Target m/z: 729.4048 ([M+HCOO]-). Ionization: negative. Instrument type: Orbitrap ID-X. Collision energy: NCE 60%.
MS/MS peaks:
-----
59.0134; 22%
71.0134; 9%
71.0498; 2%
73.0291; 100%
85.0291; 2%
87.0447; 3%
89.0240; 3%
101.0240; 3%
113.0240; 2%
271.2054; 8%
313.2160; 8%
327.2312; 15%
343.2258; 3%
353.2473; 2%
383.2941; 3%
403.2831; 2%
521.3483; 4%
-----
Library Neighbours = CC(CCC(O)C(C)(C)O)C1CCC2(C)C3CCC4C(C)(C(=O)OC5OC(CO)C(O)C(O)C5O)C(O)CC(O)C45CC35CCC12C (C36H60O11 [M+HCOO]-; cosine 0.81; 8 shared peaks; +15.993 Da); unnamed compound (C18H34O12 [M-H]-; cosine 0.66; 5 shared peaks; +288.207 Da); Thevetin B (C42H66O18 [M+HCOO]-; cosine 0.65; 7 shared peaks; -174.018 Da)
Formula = C36H60O12
Fragments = 327.2312 C22H31O2-, 73.0291 C3H5O2-, 59.0134 C2H3O2-
Diagnostic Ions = 59.0134 = acetate or sugar cross-ring ion
Rdbe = 7
Class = Terpene glycosides
Smiles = CC(CC(O)C(O)C(C)(C)O)C1CCC2(C)C3CCC4C(C)(C(=O)OC5OC(CO)C(O)C(O)C5O)C(O)CC(O)C45CC35CCC12C
